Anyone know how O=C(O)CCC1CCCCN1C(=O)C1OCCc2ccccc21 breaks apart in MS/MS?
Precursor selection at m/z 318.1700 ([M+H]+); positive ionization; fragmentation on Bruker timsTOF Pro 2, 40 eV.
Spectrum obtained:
(77.039, 2) C6H5+
(79.055, 3) C6H7+
(91.055, 4) C7H7+
(103.055, 3) C8H7+
(105.071, 17) C8H9+
(115.055, 5) C9H7+
(133.066, 100) C9H9O+
(138.092, 2) C8H12NO+
